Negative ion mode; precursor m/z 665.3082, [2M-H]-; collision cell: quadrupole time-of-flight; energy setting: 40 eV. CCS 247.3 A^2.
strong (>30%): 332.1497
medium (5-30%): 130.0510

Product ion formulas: 332.1497 C18H22NO5-, 130.0510 C5H8NO3-. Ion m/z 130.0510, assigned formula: C5H8NO3-. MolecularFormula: C18H23NO5. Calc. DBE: 8. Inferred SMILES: C1(C(=O)O)CN(C(=O)CC2CCCc3cc(OC)ccc32)CCO1.
